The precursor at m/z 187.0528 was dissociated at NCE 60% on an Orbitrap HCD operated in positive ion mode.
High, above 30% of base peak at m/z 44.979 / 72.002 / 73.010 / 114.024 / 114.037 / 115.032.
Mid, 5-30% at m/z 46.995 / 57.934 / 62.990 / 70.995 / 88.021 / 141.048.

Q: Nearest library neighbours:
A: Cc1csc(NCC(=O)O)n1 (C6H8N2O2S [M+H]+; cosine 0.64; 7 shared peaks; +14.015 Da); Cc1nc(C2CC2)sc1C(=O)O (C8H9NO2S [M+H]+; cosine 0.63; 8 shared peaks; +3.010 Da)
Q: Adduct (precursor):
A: [M+H]+
Q: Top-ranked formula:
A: C7H10N2O2S
Q: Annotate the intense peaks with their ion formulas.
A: 141.048 C6H9N2S+; 115.032 C4H7N2S+; 114.024 C4H6N2S+
Q: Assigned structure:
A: Cc1csc(NC(C)C(=O)O)n1
